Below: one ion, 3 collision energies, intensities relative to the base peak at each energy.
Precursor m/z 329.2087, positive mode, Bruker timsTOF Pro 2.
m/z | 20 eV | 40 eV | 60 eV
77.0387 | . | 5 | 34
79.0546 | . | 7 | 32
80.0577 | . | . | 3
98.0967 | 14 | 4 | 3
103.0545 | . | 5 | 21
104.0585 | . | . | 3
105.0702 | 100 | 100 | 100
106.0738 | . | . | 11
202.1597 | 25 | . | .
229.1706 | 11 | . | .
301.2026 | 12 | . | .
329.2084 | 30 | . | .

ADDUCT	[M+H]+
FORMULA	C17H24N6O
SMILES	Cc1ccc(CN2CCC(CNC(=O)Cn3cnnn3)CC2)cc1
